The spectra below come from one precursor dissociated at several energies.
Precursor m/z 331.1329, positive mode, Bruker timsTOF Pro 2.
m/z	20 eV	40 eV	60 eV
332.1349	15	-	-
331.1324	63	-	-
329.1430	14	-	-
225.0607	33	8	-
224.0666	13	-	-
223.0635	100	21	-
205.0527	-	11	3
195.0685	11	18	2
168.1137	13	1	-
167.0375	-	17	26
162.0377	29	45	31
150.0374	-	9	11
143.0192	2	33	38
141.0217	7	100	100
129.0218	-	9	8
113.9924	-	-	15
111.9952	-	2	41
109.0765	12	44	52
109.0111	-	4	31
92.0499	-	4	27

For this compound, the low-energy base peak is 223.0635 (C11H12ClN2O+) and the high-energy base peak is 141.0217 (C6H6ClN2+).
What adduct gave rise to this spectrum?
[M+H]+
Formula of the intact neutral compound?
C17H19ClN4O
What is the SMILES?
Cc1ccnc(NC(=O)C2CCN(c3ncccc3Cl)CC2)c1
